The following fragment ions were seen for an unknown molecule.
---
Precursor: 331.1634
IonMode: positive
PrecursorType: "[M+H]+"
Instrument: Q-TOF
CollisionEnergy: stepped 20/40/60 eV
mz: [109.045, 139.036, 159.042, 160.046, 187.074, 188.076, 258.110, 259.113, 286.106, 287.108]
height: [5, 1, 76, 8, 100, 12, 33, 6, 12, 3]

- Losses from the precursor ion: C2H7N (dimethylamine or ethylamine) to 286.106
- Elemental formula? C16H21F3N2O2
- functional_groups: amide, benzene ring, trifluoromethyl
- Canonical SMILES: CC(NC(=O)C(C)(C)c1cccc(C(F)(F)F)c1)C(=O)N(C)C
